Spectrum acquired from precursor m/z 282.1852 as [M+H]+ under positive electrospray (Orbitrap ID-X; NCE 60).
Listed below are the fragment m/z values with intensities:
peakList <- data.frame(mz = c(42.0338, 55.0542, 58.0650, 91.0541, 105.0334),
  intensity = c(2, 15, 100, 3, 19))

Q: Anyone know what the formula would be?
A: C19H23NO
Q: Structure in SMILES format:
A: c1cccc(C2(c3ccccc3)OCCC2CN(C)C)c1
Q: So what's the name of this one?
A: Blarcamesine
